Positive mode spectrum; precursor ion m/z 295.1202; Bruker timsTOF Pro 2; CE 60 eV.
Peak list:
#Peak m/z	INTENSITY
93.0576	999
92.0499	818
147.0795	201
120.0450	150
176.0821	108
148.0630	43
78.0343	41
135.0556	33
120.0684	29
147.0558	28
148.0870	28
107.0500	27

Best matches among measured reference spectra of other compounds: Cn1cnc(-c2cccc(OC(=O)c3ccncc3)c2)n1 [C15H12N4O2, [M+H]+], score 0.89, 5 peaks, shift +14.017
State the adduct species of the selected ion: [M+H]+
Formula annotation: C16H14N4O2
Structure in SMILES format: Cc1ncccc1C(=O)Oc1ccc(-c2ncn(C)n2)cc1
